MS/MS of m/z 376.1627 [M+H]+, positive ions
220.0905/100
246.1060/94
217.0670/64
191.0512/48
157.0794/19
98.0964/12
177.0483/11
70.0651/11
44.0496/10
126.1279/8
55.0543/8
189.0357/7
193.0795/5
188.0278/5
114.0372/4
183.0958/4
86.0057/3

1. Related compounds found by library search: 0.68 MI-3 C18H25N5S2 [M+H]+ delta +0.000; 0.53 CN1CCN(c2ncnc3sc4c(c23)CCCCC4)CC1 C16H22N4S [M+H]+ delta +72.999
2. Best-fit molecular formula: C18H25N5S2
3. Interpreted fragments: 246.1060 C13H16N3S+; 220.0905 C11H14N3S+; 217.0670 C11H11N3S+; 191.0512 C9H9N3S+; 157.0794 C7H13N2S+
4. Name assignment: MI 2
5. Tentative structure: CCCc1cc2c(N3CCN(C4=NCC(C)(C)S4)CC3)ncnc2s1
6. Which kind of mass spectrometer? Orbitrap ID-X
7. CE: NCE 60%
